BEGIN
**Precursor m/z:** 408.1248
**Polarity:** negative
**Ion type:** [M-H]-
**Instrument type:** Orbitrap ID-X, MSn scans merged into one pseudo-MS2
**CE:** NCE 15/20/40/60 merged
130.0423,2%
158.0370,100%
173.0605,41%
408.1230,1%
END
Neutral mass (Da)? 409.1326
Chemical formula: C23H20FNO5
Does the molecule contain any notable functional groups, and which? carboxylic acid; amide; methoxy; benzene ring; aryl fluoride
Please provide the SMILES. COc1ccc2cc(OCC3(C(=O)O)CN(C(=O)c4ccc(F)cc4)C3)ccc2c1
